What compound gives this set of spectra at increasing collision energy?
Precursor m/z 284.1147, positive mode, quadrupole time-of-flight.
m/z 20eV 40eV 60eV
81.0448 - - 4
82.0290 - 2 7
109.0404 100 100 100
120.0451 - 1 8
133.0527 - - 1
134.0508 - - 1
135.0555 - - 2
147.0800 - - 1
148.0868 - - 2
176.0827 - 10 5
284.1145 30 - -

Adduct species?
[M+H]+
What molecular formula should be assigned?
C14H13N5O2
Which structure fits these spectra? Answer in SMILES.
c1(C(=O)Oc2cccc(-c3ncn(C)n3)c2)cnn(C)c1
